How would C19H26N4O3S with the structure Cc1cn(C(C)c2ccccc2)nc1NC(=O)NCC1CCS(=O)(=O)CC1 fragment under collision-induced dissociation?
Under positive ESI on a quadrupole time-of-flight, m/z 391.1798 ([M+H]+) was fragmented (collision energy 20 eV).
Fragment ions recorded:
peak 98.071 / 86 [C4H8N3+]; peak 105.070 / 38 [C8H9+]; peak 202.134 / 33 [C12H16N3+]; peak 287.118 / 61; peak 289.115 / 5; peak 391.180 / 100 [C19H27N4O3S+]
CCS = 196.8
